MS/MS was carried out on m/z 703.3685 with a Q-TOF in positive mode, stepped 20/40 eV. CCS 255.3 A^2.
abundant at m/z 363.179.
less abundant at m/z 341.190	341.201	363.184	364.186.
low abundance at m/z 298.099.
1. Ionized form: [2M+Na]+
2. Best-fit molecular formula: C19H24N4O2
3. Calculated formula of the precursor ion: C38H48N8NaO4+
4. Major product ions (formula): 363.179 C19H24N4NaO2+
5. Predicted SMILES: COc1ccc(C(=O)N2CCCN(c3nc(C)cnc3C)CC2)cc1
6. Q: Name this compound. 1-(3,6-dimethylpyrazin-2-yl)-4-(4-methoxybenzoyl)-1,4-diazepane
